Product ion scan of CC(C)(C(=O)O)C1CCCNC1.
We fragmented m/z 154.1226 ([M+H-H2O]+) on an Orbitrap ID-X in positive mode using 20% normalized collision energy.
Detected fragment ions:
m/z | Int. (%) | annotation
44.0493 | 12 | C2H6N+
83.0729 | 2 | C5H9N+
84.0806 | 3 | C5H10N+
111.0804 | 4 | C7H11O+
126.1276 | 13 | C8H16N+
137.0960 | 6 | C9H13O+
154.1227 | 100 | C9H16NO+
